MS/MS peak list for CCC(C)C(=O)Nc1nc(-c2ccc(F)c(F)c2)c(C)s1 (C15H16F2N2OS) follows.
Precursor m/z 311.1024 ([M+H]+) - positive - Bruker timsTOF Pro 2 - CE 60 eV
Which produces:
**BIG PEAKS (>30%)** 141.0518,151.0359,152.0433,170.0000,183.0081,185.0186
**MID-SIZE PEAKS (5-30%)** 101.0389,121.0454,127.0358,139.0363,153.0415,227.0457 [C10H9F2N2S+]
**SMALL PEAKS (<5%)** 140.0306,165.0170,166.0466,168.0632
